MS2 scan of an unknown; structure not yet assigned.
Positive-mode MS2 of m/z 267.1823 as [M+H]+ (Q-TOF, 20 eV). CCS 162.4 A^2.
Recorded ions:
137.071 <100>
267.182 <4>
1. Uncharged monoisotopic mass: 266.1743
2. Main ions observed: 137.071 C7H9N2O+
3. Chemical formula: C13H22N4O2
4. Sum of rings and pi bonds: 5
5. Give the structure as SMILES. Cc1c(C(=O)N2CC(O)C(N(C)C)C2)c(C)nn1C
